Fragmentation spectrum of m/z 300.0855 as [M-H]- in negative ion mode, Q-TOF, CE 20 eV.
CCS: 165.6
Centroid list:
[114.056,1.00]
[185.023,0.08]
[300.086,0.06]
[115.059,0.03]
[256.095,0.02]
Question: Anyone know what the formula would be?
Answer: C14H14F3NO3
Question: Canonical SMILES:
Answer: O=C(O)CN(C(=O)Cc1ccccc1C(F)(F)F)C1CC1
